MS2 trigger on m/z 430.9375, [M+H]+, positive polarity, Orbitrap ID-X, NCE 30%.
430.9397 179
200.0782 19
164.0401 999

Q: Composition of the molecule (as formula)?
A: C14H11IN2O2S2
Q: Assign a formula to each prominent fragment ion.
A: 164.0401 C8H8N2S+
Q: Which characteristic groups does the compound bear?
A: sulfonamide, benzene ring, thiazole
Q: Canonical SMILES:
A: Cc1cccc2sc(NS(=O)(=O)c3ccc(I)cc3)nc12
